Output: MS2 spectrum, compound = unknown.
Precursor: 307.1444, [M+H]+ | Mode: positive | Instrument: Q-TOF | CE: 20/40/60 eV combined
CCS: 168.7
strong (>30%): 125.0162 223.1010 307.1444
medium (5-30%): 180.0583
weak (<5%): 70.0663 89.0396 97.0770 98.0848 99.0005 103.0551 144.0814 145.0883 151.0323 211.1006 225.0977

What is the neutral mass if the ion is [M+H]+? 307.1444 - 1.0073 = 306.1371 Da.
32 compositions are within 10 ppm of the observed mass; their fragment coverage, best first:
C9H16F2N8O2 +2.3 ppm, 100%
C12H18N8S -1.3 ppm, 99%
C16H19FN2O3 -2.8 ppm, 99%
C14H19ClN6 +3.8 ppm, 99%
C12H15FN8O +6.0 ppm, 99%
Fragments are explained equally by C14H19ClN6 and C9H16F2N8O2; identified formula C14H19ClN6 (+3.8 ppm, RDBE 8).
Fragment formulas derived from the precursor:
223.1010 C12H16ClN2+, loss of C2H4N4
180.0583 C10H11ClN+, loss of C4H9N5
125.0162 C7H6Cl+, loss of C7H14N6; chlorobenzyl
98.0848 C5H10N2+, loss of C9H10ClN4
89.0396 C7H5+, loss of C7H15ClN6
Fragment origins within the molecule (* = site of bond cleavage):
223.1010 *CN1CCN(Cc2cccc(Cl)c2)CC1
125.0162 *Cc1cccc(Cl)c1
89.0396 *Cc1cccc(*)c1
Our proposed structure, Cn1nnc(CN2CCN(Cc3cccc(Cl)c3)CC2)n1, matches the formula C14H19ClN6.
